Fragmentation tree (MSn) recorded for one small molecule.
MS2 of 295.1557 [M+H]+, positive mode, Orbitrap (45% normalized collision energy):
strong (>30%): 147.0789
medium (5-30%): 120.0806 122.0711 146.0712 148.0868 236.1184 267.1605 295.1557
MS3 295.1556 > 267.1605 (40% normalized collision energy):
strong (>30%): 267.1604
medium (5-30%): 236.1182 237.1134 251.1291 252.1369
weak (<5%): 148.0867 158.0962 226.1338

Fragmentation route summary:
C17H19N4O+ -(CO)-> C16H19N4+
Q: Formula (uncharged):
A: C17H18N4O
Q: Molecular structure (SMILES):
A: Cc1cccc(N(C)C(=O)c2cc(C)nc3n[nH]c(C)c23)c1
